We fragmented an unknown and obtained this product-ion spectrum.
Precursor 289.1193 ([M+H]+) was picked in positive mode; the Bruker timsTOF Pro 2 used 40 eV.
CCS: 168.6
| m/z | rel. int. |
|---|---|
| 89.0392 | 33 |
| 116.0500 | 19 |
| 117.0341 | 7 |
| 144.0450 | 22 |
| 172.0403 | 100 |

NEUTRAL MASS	288.1110
FORMULA	C15H16N2O4
NAME	methyl 3-{[4-(1,3-oxazol-5-yl)phenyl]formamido}butanoate
SMILES	COC(=O)CC(C)NC(=O)c1ccc(-c2cnco2)cc1
